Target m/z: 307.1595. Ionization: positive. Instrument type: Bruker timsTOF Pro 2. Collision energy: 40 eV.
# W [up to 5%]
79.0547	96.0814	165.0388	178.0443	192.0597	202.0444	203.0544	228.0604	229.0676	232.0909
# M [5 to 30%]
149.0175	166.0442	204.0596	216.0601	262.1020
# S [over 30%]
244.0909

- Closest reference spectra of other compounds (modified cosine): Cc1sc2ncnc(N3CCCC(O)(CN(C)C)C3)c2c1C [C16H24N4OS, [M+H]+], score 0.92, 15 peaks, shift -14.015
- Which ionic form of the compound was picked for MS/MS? [M+H]+
- Possible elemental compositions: C12H23FN4O2S (-1.1 ppm), C15H22N4OS (+2.6 ppm), C12H20F2N4O3 (+6.1 ppm); 27 CHNOPSFCl formulas within 10 ppm
- Molecular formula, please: C15H22N4OS
- What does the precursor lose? C2H7N (dimethylamine or ethylamine) to 262.1020
- Which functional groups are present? alcohol; tertiary amine; piperidine; thiophene; pyrimidine
- Molecular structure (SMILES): Cc1cc2c(N3CCCC(O)(CN(C)C)C3)ncnc2s1
